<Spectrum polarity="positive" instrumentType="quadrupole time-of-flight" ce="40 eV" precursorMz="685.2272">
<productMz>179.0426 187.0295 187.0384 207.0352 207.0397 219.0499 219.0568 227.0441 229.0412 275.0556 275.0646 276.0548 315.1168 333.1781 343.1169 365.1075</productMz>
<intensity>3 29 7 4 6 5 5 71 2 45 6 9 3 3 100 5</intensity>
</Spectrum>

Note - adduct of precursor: [2M+H]+. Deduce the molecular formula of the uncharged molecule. C15H14F4N4O. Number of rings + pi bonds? 9. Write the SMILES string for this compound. O=C(NC1CCCC1)c1nnn(-c2ccccc2F)c1C(F)(F)F. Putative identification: N-cyclopentyl-1-(2-fluorophenyl)-5-(trifluoromethyl)-1H-1,2,3-triazole-4-carboxamide.
